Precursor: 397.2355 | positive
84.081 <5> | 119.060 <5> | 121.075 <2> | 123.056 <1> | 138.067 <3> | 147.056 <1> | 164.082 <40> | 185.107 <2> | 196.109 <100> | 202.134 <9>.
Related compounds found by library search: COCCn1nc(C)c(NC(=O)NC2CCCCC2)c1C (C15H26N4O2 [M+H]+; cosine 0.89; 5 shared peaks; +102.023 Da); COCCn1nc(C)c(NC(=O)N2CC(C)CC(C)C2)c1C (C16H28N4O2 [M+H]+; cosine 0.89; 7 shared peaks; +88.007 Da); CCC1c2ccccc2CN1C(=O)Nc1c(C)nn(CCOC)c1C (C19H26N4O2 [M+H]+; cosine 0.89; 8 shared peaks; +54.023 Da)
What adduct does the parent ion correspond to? [M+H]+
Candidate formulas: C21H28N6O2 (+2.1 ppm), C17H34ClFN4O3 (-5.4 ppm), C18H38ClN2O3P (-6.6 ppm), C20H35F3O2S (-7.0 ppm), C22H33FO5 (-7.5 ppm); 57 CHNOPSFCl formulas within 10 ppm
What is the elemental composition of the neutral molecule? C21H28N6O2
Structure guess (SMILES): COCCn1nc(C)c(NC(=O)N2CCC(c3c[nH]c4ncccc34)CC2)c1C
Instrument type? Bruker timsTOF Pro 2
Energy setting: 40 eV
CCS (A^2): 208.9
